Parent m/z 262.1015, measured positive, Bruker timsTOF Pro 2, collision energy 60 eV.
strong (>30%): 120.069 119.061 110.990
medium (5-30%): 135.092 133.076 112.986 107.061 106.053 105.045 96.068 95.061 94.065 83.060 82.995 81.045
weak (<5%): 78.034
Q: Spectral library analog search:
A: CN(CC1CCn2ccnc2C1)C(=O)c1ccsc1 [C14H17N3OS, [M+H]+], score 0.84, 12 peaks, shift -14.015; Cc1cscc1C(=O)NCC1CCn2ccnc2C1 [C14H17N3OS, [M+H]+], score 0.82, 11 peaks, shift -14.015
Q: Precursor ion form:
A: [M+H]+
Q: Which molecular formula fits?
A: C13H15N3OS
Q: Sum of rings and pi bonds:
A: 8
Q: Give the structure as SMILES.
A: Cn1ccnc1C1CCCN1C(=O)c1cccs1
